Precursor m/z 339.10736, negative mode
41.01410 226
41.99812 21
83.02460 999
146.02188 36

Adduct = [M-H]-
Formula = C15H15F3N4O2
Fragments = 146.02188 C6H3F3N-; 83.02460 C3H3N2O-; 41.01410 CHN2-
Groups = amide, pyridine, trifluoromethyl
Smiles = Cc1nc(C2(NC(=O)c3ccc(C(F)(F)F)nc3)CCCC2)no1
Instrument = Orbitrap ID-X
Collision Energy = 60% (normalized)
